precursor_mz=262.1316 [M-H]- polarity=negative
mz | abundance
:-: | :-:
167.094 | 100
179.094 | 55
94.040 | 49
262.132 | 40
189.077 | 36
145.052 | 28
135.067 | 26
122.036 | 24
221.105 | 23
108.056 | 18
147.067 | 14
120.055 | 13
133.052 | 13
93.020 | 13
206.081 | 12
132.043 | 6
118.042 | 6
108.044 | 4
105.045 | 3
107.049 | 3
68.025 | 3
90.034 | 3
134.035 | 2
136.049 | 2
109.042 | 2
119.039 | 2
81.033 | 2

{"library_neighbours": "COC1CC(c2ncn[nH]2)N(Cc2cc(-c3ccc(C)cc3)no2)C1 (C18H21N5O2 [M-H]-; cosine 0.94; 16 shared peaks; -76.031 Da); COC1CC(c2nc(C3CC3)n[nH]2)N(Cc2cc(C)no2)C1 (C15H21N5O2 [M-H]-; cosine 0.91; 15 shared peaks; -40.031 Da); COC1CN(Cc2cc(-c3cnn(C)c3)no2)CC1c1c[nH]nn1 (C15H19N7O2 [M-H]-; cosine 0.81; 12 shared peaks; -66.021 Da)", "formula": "C12H17N5O2", "fragments": "179.094 C8H11N4O-, 167.094 C7H11N4O-, 94.040 C4H4N3-", "smiles": "C(c1cc(C)no1)N1CC(OC)CC1c1ncn[nH]1", "instrument": "Bruker timsTOF Pro 2", "collision_energy": "20/40/60 eV combined", "ccs": "185.0"}
